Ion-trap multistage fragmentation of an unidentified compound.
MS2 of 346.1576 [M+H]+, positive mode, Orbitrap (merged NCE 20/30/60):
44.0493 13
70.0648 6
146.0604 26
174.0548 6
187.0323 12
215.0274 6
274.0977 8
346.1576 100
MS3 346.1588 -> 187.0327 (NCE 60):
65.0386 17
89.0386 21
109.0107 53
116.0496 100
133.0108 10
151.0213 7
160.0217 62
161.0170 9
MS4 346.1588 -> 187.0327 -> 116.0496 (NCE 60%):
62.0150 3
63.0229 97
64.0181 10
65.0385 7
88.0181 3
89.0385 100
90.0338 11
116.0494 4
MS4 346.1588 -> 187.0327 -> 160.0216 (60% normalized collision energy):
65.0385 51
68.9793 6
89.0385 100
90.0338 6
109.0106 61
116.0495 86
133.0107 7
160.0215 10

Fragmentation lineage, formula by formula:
C18H24N3O2S+ -(C8H17NO2)-> C10H7N2S+ -(CHN)-> C9H6NS+
Formula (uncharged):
C18H23N3O2S
Candidate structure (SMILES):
CCCCOCCCN1CC(=O)C(c2nc3ccccc3s2)=C1N
Can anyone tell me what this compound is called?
(Chimeric precursor selection)
